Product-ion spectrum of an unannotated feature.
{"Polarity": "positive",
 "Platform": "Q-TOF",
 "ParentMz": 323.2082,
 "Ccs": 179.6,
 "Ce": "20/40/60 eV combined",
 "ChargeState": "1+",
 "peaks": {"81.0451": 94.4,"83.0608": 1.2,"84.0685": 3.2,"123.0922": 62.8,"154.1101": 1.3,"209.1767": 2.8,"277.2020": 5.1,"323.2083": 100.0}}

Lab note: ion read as [M+H]+, so M = 323.2082 - 1.0073 = 322.2009 Da.
Mass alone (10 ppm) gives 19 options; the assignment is C16H26N4O3, error +1.3 ppm, RDBE 6.
Consistent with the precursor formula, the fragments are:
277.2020 C15H25N4O+, loss of formic acid (or H2O + CO) (CH2O2)
123.0922 C7H11N2+, loss of C9H16N2O3
84.0685 C4H8N2+, loss of C12H19N2O3
81.0451 C4H5N2+, loss of C12H22N2O3
Hence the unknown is CC(C)n1ccc(CN2CCN(C3(C(=O)O)CCOC3)CC2)n1, corresponding to C16H26N4O3.
